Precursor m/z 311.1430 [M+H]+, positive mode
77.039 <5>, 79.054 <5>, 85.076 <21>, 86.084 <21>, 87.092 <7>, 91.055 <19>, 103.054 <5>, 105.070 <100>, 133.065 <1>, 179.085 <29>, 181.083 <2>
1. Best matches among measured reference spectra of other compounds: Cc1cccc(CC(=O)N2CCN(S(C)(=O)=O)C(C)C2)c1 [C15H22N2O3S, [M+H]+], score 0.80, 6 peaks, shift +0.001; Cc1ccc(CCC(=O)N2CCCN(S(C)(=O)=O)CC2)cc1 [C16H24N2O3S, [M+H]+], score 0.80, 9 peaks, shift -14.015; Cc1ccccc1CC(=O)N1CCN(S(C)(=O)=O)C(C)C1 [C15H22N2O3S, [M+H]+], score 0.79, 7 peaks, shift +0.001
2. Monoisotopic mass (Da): 310.1351
3. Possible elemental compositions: C15H20ClFN4 (-1.1 ppm), C13H16F2N6O (+1.2 ppm), C15H22N2O3S (+2.0 ppm), C12H24Cl2N4O (+9.7 ppm); 37 CHNOPSFCl formulas within 10 ppm
4. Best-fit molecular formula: C15H22N2O3S
5. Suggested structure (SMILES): CCS(=O)(=O)N1CCN(C(=O)CCc2ccccc2)CC1
6. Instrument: Bruker timsTOF Pro 2
7. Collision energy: 40 eV
8. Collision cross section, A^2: 167.3
